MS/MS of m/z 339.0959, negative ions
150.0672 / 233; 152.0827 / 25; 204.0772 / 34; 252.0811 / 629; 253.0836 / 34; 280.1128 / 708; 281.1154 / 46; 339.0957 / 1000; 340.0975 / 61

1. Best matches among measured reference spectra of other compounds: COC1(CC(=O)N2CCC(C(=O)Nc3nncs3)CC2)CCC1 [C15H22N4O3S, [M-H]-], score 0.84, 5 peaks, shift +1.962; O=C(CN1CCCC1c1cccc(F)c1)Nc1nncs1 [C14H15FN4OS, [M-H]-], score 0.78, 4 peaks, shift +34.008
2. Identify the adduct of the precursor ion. [M-H]-
3. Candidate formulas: C14H12N8O3 (-0.2 ppm), C20H18FO2P (+1.0 ppm), C14H20N4O2S2 (+1.2 ppm), C13H17ClN6O3 (-5.6 ppm), C10H17F5N2O5 (-7.6 ppm); 88 CHNOPSFCl formulas within 10 ppm
4. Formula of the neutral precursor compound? C14H20N4O2S2
5. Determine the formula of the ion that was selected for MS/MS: C14H19N4O2S2-
6. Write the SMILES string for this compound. CSC1(C(=O)N2CCC(C(=O)Nc3nncs3)CC2)CCC1
7. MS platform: Bruker timsTOF Pro 2
8. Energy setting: stepped 20/40/60 eV
9. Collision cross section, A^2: 184.1
